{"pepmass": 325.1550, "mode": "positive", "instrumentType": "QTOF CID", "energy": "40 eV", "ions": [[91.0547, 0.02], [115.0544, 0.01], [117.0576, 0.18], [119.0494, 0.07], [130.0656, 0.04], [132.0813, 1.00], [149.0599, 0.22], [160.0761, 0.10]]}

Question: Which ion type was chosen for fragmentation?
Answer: [M+H]+
Question: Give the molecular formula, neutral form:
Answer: C19H20N2O3
Question: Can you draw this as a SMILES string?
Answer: COC(=O)c1cccc(CNC(=O)C2CCCc3cccnc32)c1
Question: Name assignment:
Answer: methyl 3-{[(5,6,7,8-tetrahydroquinolin-8-yl)formamido]methyl}benzoate
